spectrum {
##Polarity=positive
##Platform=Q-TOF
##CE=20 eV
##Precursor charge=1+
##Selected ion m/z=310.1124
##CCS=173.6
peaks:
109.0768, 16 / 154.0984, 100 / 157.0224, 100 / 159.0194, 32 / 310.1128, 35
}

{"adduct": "[M+H]+", "formula": "C15H17ClFN3O", "smiles": "Cc1cc(C)n(CC(=O)NC(C)c2ccc(F)cc2Cl)n1"}
